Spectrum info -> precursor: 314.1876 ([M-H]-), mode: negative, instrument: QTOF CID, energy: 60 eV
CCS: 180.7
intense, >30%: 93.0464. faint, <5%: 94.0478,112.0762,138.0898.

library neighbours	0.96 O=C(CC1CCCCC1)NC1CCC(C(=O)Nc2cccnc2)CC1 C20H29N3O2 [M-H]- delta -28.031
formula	C18H25N3O2
precursor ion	C18H24N3O2-
fragments	112.0762 C6H10NO-; 93.0464 C5H5N2-
smiles	O=C(Nc1cccnc1)C1CCC(NC(=O)C2CCCC2)CC1
